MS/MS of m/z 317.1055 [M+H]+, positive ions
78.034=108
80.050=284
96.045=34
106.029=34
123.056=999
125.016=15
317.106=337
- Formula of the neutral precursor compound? C17H17ClN2O2
- Sum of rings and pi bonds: 10
- Canonical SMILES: O=C(NC1(c2ccc(Cl)cc2)CCOCC1)c1cccnc1
- MS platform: Bruker timsTOF Pro 2
- Energy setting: 20/40/60 eV combined
- Collision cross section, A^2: 183.9
